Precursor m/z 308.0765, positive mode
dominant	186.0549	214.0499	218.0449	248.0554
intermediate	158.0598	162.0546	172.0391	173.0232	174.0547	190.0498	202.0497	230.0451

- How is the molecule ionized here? [M+H]+
- So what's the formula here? C14H13NO7
- Fragment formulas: 248.0554 C12H10NO5+, 218.0449 C11H8NO4+, 214.0499 C12H8NO3+, 202.0497 C11H8NO3+, 190.0498 C10H8NO3+, 186.0549 C11H8NO2+, 173.0232 C10H5O3+, 172.0391 C10H6NO2+
- Which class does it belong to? Quinolines and derivatives / Benzoquinolines
- NP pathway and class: Alkaloids; Tyrosine alkaloids; Amarylidaceae alkaloids
- Which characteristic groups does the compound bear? lactam; phenol; alcohol; benzene ring
- Annotation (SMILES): O=C1NC2C(=CC(O)C(O)C2O)c2cc3c(c(O)c21)OCO3
- Which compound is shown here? Narciclasine
- Family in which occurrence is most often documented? Amaryllidaceae
- MS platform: Orbitrap ID-X
- Energy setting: NCE 60%
